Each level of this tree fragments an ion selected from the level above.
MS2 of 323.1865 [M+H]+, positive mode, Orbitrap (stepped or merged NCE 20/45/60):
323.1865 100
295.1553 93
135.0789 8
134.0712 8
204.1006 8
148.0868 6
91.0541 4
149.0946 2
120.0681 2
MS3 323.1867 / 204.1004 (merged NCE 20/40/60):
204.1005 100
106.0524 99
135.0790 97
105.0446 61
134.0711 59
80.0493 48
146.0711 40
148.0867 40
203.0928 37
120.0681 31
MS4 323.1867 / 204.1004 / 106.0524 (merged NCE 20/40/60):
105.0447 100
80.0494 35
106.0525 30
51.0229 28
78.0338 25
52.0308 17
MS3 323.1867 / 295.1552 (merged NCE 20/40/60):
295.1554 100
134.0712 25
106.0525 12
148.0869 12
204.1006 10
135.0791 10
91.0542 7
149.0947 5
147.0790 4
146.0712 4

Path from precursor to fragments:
C19H23N4O+, minus C9H11 gives C10H12N4O+, minus C4H6N2O gives C6H6N2+
C19H23N4O+, minus C2H4 gives C17H19N4O+
Formula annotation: C19H22N4O
Candidate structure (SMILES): O=C1CN(c2cc(C3CCC3)ncn2)CCN1Cc1ccccc1
Name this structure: 1-Benzyl-4-(6-cyclobutylpyrimidin-4-yl)piperazin-2-one
